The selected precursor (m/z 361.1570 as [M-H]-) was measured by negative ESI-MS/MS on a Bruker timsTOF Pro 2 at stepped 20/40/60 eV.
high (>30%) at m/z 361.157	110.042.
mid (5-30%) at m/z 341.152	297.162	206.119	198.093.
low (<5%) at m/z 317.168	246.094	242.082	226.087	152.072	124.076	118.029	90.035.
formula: C19H23FN2O4
smiles: O=C(O)c1ccc(F)c(NC(=O)C2CCCCC2C(=O)N2CCCC2)c1
